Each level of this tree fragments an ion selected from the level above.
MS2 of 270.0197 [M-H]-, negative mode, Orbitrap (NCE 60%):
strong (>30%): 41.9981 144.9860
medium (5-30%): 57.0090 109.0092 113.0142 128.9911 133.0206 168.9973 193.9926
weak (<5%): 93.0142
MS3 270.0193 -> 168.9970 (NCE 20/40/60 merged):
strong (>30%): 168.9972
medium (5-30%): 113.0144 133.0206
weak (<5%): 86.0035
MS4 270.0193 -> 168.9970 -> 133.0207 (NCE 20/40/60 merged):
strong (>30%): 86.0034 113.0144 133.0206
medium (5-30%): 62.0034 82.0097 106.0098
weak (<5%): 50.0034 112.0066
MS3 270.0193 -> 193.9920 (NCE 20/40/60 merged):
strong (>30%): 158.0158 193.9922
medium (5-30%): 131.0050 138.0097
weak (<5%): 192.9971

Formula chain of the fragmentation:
C9H6ClFN5O2- -(C2H3N3O2)-> C7H3ClFN2- -(ClH)-> C7H2FN2-
C9H6ClFN5O2- -(CH4N2O2)-> C8H2ClFN3-
1. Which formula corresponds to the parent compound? C9H7ClFN5O2
2. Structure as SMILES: Nc1nonc1C(=Nc1ccc(F)c(Cl)c1)NO
